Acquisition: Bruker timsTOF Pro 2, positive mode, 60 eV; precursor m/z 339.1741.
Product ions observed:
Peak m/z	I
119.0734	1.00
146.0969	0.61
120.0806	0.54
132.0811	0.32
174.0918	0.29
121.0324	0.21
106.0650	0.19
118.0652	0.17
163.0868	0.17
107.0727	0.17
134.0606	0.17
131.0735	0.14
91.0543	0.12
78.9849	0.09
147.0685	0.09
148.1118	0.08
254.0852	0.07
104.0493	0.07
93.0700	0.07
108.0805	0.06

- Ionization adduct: [M+H]+
- Calc. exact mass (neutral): 338.1664
- Annotated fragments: 174.0918 C11H12NO+, 146.0969 C10H12N+, 132.0811 C9H10N+, 120.0806 C8H10N+, 119.0734 C8H9N+
- Identify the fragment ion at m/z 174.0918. C11H12NO+
- Give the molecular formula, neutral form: C17H26N2O3S
- Sum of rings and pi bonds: 6
- Substructures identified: amide; aniline nitrogen; benzene ring
- Give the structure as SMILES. Cc1cc(C(=O)NC2CCCC2)ccc1NCCCS(C)(=O)=O
